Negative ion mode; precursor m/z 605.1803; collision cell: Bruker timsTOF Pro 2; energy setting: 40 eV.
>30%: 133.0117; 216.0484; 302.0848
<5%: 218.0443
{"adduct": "[2M-H]-", "neutral_mass": "303.0929", "formula": "C16H17NO3S", "smiles": "CC(CN(C(=O)c1cc2ccccc2s1)C1CC1)C(=O)O", "name": "3-[1-(1-benzothiophen-2-yl)-N-cyclopropylformamido]-2-methylpropanoic acid"}
